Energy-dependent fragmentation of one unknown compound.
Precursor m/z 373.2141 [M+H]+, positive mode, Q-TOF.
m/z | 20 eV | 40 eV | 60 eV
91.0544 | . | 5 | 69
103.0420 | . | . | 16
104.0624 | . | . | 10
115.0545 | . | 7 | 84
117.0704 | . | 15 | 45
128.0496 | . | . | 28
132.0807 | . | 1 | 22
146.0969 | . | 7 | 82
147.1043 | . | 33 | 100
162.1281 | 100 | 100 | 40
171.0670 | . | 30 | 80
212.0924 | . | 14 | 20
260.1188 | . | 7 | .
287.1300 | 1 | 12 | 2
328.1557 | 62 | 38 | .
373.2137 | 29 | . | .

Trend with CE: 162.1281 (C11H16N+) dominant early, 147.1043 (C10H13N+) dominant late.
{"fragments": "328.1557 C20H18N5+, 212.0924 C11H10N5+, 162.1281 C11H16N+, 147.1043 C10H13N+, 146.0969 C10H12N+, 132.0807 C9H10N+, 117.0704 C9H9+, 115.0545 C9H7+", "formula": "C22H24N6", "smiles": "CC(Nc1cc(-c2ccccc2)nc2ncnn12)C(c1ccccc1)N(C)C"}
